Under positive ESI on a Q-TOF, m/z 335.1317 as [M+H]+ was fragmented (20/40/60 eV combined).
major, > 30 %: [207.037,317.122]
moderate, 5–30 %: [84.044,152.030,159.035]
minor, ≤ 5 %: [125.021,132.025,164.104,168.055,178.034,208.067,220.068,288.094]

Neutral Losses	H2O (water) to 317.122
Formula	C16H16F2N4O2
Rdbe	10
Smiles	O=C1CCC(NC(=O)c2ccn(-c3cc(F)cc(F)c3)n2)CCN1
